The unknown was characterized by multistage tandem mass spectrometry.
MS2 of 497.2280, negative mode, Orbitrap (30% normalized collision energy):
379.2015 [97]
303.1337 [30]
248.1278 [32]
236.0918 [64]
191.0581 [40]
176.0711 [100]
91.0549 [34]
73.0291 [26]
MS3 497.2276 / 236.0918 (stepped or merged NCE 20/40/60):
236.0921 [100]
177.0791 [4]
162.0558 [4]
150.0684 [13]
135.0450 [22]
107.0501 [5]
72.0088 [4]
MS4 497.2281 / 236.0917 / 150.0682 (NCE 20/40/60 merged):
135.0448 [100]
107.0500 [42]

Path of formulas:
C27H33N2O7-, minus C15H19NO3 gives C12H14NO4-, minus C3H4NO2 gives C9H10O2-
{"adduct": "[M-H]-", "formula": "C27H34N2O7", "smiles": "CCOC(=O)C(CCc1ccccc1)NC(C)C(=O)N1Cc2cc(OC)c(OC)cc2CC1C(=O)O", "name": "Moexipril"}
